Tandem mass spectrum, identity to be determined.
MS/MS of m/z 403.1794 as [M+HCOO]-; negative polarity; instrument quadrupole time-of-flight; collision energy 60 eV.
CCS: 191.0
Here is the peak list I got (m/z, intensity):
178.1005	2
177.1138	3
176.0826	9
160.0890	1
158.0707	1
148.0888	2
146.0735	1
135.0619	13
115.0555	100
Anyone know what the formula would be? C19H23FN4O2
Candidate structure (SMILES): Cc1nnc(C2CC(O)C(CNC(=O)CC=Cc3ccccc3F)C2)[nH]1
